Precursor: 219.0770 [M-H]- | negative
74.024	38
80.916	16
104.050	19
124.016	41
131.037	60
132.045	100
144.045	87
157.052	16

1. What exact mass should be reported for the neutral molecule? 220.0848
2. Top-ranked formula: C11H12N2O3
3. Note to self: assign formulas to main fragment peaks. 157.052 C10H7NO-; 144.045 C9H6NO-; 132.045 C8H6NO-; 131.037 C8H5NO-; 104.050 C7H6N-; 74.024 C2H4NO2-
4. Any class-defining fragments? 74.024 = glycinate
5. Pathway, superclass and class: Amino acids and Peptides > Small peptides
6. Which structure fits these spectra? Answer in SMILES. NC(Cc1c[nH]c2ccc(O)cc12)C(=O)O
7. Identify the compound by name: 5-hydroxy-L-tryptophan
8. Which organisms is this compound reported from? Homo sapiens
9. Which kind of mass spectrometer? Orbitrap ID-X
10. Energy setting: NCE 60%
